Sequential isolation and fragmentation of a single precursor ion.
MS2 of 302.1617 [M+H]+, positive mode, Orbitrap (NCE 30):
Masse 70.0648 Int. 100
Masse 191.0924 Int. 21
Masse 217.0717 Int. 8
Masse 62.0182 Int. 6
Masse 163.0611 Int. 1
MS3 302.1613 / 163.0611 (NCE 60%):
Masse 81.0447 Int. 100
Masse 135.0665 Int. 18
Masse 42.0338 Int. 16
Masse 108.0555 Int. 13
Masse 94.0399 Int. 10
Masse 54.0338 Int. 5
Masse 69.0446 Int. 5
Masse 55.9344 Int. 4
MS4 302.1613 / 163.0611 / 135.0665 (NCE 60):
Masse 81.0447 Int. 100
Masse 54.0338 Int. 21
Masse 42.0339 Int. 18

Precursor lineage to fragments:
C15H20N5O2+, minus C8H13NO gives C7H7N4O+, minus CO gives C6H7N4+
Formula	C15H19N5O2
Smiles	c1cnc(OC2CCN(C(=O)NC3CCCC3)C2)c(C#N)n1
